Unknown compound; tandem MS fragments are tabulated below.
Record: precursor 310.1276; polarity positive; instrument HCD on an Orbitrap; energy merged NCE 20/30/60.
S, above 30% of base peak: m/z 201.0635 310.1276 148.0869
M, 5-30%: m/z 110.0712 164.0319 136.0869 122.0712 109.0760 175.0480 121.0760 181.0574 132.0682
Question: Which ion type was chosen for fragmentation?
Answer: [M+H]+
Question: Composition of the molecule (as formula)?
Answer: C14H14F3N5
Question: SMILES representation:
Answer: c1(N2CC(Nc3cc(C)ncn3)C2)cc(C(F)(F)F)ccn1
